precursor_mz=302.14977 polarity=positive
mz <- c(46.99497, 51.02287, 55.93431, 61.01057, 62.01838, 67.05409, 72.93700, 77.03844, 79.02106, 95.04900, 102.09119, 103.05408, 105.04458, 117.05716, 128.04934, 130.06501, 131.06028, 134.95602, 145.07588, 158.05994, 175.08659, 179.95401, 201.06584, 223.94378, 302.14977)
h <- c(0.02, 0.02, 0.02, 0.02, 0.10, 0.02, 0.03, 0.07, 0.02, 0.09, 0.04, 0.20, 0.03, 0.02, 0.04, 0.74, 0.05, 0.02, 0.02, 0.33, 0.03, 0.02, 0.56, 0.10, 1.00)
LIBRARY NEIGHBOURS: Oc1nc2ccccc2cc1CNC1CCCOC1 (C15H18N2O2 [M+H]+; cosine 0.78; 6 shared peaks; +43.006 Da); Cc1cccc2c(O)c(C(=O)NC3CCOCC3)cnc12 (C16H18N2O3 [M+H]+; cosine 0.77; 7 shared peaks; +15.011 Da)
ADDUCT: [M+H]+
CANDIDATE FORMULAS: C16H19N3O3 (-0.5 ppm), C12H23F3NO2P (+2.1 ppm), C11H22F3N3OS (-3.6 ppm), C10H25Cl2N5O (-3.7 ppm); 15 CHNOPSFCl formulas within 5 ppm
FORMULA: C16H19N3O3
GROUPS: urea; pyridine; furan
SMILES: O=C(NCc1cccnc1-c1ccco1)NC1CCOCC1
INSTRUMENT: Orbitrap ID-X, MSn scans merged into one pseudo-MS2
COLLISION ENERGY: NCE 15/20/30/40/60 merged
